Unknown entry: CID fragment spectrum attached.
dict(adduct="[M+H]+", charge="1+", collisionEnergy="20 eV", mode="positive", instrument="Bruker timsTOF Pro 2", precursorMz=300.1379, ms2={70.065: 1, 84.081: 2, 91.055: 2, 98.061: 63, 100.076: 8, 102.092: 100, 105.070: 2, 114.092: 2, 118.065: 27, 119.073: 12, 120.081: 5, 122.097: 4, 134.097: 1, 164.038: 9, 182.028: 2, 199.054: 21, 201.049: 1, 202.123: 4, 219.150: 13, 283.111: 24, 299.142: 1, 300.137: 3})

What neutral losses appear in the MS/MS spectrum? H3N (ammonia) to 283.111. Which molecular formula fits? C13H21N3O3S. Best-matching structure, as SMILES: CC1CN(S(=O)(=O)NCC(N)c2ccccc2)CCO1.
